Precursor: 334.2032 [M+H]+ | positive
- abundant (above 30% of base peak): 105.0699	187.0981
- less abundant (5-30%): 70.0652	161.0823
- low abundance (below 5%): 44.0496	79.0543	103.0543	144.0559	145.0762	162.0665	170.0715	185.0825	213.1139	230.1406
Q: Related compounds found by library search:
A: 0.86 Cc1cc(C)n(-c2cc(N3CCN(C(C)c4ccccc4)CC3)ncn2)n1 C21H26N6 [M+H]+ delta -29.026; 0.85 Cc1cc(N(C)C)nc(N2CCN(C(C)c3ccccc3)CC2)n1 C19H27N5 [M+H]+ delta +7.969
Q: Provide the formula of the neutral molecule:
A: C20H23N5
Q: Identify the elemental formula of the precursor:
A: C20H24N5+
Q: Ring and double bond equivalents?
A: 12
Q: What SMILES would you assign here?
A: c1ccccc1C(C)Nc1nc(N2CCNCC2)nc2ccccc12
Q: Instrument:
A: Orbitrap ID-X
Q: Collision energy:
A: 60% (normalized)
